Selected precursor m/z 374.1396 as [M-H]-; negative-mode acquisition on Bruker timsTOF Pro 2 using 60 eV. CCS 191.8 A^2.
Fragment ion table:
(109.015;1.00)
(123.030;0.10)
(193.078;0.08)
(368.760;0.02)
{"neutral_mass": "375.1462", "candidate_formulas": "C10H24Cl2FN9O (+1.0 ppm), C18H22ClN5O2 (+1.8 ppm), C16H26FN3O2S2 (+4.9 ppm), C13H22ClF4N5O (+5.3 ppm), C17H26ClNO6 (+5.4 ppm); 89 CHNOPSFCl formulas within 10 ppm", "formula": "C18H22ClN5O2", "fragments": "193.078 C12H14Cl-; 123.030 C4H3N4O-; 109.015 C3HN4O-", "groups": "amide, benzene ring, aryl chloride", "smiles": "C(=O)(Nc1ncn(CC(=O)NC)n1)C1(c2cccc(Cl)c2)CCCCC1"}
